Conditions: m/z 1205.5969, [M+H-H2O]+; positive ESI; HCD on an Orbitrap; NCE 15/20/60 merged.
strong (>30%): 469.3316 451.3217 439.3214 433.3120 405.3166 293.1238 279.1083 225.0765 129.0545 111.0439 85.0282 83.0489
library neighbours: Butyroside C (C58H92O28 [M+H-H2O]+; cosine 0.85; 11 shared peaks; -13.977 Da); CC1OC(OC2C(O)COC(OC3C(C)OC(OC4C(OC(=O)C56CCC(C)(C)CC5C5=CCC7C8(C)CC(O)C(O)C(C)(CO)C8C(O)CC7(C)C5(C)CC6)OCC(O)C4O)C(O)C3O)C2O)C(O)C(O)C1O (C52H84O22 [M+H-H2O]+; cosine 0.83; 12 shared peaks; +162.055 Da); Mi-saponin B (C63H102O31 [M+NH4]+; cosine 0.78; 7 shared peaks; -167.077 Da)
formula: C58H94O27
fragments: 279.1083 C11H19O8+; 111.0439 C6H7O2+; 83.0489 C5H7O+
np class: Terpenoids; Triterpenoids
groups: ester; alcohol; glycoside
smiles: CC1OC(OC2C(O)COC(OC3C(C)OC(OC4C(OC(=O)C56CCC(C)(C)CC5C5=CCC7C8(C)CC(O)C(OC9OC(CO)C(O)C(O)C9O)C(C)(CO)C8C(O)CC7(C)C5(C)CC6)OCC(O)C4O)C(O)C3O)C2O)C(O)C(O)C1O
name: Mi-saponin A
reported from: Madhuca longifolia, Mimusops elengi and others
